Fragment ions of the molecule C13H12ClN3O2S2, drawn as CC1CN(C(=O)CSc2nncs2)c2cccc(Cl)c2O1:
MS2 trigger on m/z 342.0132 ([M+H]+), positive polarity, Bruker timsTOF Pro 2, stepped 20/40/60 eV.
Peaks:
strong (>30%): 158.969 [C4H3N2OS2+]
medium (5-30%): 130.974 [C3H3N2S2+] 222.032 [C11H9ClNO2+]
weak (<5%): 146.061 [C9H8NO+] 342.014 [C13H13ClN3O2S2+]
